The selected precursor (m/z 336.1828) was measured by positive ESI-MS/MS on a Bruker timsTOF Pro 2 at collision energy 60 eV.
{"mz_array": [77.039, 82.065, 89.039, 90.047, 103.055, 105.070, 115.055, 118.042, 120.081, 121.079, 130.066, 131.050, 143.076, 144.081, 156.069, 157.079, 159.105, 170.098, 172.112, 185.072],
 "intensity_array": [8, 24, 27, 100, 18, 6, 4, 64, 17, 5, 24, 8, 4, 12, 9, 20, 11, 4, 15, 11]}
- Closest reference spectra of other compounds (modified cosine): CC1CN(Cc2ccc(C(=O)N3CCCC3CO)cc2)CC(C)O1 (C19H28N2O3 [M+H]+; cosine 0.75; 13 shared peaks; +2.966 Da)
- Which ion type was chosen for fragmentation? [M+H]+
- Calc. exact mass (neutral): 335.1746
- Chemical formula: C19H21N5O
- What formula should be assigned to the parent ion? C19H22N5O+
- Formula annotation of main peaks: 172.112 C12H14N+, 130.066 C9H8N+, 120.081 C8H10N+, 118.042 C6H4N3+, 103.055 C8H7+, 90.047 C7H6+, 89.039 C7H5+, 82.065 C5H8N+
- In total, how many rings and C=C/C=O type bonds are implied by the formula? 12
- Molecular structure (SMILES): O=C(c1ccc(Cn2ccnc2)cc1)N1CCCC1Cn1cccn1
